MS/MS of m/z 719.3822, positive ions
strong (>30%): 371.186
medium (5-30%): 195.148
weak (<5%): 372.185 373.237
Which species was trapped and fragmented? [2M+Na]+
So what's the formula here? C18H25FN4O2
Which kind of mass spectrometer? Bruker timsTOF Pro 2
Collision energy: 60 eV
CCS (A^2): 247.2
